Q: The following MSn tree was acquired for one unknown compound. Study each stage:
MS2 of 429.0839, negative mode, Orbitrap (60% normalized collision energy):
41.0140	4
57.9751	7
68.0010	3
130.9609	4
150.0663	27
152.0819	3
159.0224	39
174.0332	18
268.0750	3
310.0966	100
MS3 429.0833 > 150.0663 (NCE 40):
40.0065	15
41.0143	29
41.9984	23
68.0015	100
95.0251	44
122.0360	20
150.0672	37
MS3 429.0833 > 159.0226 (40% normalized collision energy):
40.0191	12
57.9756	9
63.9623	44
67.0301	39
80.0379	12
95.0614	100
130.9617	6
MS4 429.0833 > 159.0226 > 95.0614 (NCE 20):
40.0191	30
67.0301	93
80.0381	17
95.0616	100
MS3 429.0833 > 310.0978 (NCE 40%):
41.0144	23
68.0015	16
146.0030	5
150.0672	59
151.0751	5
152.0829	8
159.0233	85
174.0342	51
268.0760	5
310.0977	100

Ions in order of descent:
C15H21N6O3S3- -(C10H14N4OS2)-> C5H7N2O2S- -(O2S)-> C5H7N2-
{"adduct": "[M-H]-", "formula": "C15H22N6O3S3", "smiles": "CCSc1nnc(NC(=O)C2CCN(S(=O)(=O)c3cn(CC)cn3)CC2)s1", "name": "1-[(1-ETHYL-1H-IMIDAZOL-4-YL)SULFONYL]-N-[5-(ETHYLSULFANYL)-1,3,4-THIADIAZOL-2-YL]PIPERIDINE-4-CARBOXAMIDE"}
